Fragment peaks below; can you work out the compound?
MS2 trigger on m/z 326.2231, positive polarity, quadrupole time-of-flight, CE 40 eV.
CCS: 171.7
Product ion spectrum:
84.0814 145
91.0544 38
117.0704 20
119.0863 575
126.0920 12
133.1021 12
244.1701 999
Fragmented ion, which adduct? [M+H]+. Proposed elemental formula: C20H27N3O. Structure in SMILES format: CCc1ccc(CCC(=O)N2CCCC2Cn2ccnc2C)cc1.
